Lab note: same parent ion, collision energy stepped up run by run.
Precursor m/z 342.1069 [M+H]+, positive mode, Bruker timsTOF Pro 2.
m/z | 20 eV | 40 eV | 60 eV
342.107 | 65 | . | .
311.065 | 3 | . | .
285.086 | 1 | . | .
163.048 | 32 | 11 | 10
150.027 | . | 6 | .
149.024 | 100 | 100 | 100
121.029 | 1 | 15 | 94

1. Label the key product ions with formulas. 163.048 C6H6F3N2+; 149.024 C8H5O3+; 121.029 C7H5O2+
2. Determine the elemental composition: C15H14F3N3O3
3. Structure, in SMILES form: c1cc(C(=O)N(C)Cc2nccn2CC(F)(F)F)cc2c1OCO2
